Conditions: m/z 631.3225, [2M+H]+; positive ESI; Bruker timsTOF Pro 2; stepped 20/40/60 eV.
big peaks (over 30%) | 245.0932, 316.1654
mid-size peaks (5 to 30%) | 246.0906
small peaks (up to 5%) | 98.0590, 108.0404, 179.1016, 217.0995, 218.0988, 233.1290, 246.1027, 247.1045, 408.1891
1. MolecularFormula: C17H21N3O3
2. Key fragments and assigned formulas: 316.1654 C17H22N3O3+; 245.0932 C13H13N2O3+
3. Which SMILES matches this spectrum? COc1ccc(C(=O)N2CCCC2)cc1NCc1cc(C)on1
4. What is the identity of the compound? 2-methoxy-N-[(5-methyl-1,2-oxazol-3-yl)methyl]-5-(pyrrolidine-1-carbonyl)aniline
